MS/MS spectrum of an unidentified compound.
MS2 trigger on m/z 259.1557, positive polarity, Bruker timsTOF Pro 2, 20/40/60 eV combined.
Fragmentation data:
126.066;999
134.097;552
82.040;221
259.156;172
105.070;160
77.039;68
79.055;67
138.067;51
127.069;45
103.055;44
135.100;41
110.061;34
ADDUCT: [M+H]+
FORMULA: C14H18N4O
SMILES: Cc1cccc(C)c1NCc1nnc2n1CCOC2
